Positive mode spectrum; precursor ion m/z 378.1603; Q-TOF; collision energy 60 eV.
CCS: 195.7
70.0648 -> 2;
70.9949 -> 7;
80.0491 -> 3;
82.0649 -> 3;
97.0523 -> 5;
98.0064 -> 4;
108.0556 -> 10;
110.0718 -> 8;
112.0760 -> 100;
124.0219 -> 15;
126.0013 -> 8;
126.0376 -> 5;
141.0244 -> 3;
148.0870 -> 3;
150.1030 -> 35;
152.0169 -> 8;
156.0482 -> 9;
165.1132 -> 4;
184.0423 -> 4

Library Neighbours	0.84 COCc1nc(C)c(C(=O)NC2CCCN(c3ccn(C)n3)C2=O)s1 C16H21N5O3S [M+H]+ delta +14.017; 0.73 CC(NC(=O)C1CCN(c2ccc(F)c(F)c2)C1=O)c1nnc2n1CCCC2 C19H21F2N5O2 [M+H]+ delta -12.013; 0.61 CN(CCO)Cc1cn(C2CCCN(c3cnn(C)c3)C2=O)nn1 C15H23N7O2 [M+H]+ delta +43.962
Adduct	[M+H]+
Candidate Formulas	C17H23N5O3S (+2.3 ppm), C16H25ClFN3O4 (+3.3 ppm), C11H25F2N5O5S (-3.8 ppm), C24H24ClNO (-4.3 ppm), C14H19N9O4 (-7.9 ppm); 94 CHNOPSFCl formulas within 10 ppm
Formula	C17H23N5O3S
Fragments	150.1030 C8H12N3+, 124.0219 C6H6NS+, 108.0556 C5H6N3+
Groups	amide; lactam; methoxy; pyrazole; thiazole
Smiles	COC(C)c1nc(C)c(C(=O)NC2CCCN(c3ccn(C)n3)C2=O)s1
